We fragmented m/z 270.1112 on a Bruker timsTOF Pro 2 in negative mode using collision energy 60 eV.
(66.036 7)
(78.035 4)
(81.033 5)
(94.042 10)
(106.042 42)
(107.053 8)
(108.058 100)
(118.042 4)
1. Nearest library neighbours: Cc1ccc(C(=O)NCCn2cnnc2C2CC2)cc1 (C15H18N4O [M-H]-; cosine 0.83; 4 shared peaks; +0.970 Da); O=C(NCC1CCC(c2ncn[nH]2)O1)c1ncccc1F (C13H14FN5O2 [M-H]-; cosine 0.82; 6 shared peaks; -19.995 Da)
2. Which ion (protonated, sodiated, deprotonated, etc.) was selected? [M-H]-
3. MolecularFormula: C12H13N7O
4. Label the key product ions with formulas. 108.058 C5H6N3-, 106.042 C5H4N3-, 94.042 C4H4N3-
5. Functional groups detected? pyrrolidine; pyrimidine
6. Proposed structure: Cc1noc2ncnc(N3CCCC3c3ncn[nH]3)c12
7. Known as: 5-[(2S)-1-{3-methyl-[1,2]oxazolo[5,4-d]pyrimidin-4-yl}pyrrolidin-2-yl]-1H-1,2,4-triazole
